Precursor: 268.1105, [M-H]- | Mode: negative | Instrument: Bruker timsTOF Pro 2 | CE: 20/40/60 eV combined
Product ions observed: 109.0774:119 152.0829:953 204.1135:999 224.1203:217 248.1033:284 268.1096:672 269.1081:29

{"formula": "C12H16FN3O3", "groups": "carboxylic acid, amide, pyrrolidine, pyrazole", "smiles": "CCCn1cc(C(=O)N2CCC(F)(C(=O)O)C2)cn1"}
